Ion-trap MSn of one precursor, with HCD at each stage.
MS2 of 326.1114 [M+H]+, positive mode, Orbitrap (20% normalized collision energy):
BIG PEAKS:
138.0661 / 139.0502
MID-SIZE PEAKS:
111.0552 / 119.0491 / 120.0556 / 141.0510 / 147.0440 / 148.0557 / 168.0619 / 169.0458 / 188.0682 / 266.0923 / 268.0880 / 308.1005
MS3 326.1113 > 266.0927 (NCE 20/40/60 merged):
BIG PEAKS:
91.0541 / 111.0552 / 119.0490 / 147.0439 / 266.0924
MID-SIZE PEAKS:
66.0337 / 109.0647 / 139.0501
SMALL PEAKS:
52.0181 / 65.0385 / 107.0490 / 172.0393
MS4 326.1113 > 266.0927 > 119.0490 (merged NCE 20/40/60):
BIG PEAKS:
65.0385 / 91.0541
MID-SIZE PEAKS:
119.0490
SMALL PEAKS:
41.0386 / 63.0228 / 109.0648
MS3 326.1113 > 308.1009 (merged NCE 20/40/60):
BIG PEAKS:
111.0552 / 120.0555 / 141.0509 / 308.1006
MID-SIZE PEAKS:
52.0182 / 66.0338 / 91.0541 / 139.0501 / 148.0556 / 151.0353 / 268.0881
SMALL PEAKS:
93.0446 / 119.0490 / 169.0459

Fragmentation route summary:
C15H15F3N3O2+ -(F3H3)-> C15H12N3O2+ -(C7H5N3O)-> C8H7O+
C15H15F3N3O2+ -(H2O)-> C15H13F3N3O+
Anyone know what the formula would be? C15H14F3N3O2. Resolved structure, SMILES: Cc1cnc(C(=O)NC(CO)c2ccccc2C(F)(F)F)cn1.
